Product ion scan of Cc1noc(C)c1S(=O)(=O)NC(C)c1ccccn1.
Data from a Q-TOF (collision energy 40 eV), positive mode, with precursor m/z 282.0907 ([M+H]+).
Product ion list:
77.039  2 [C6H5+]; 78.034  20 [C5H4N+]; 106.066  100 [C7H8N+]
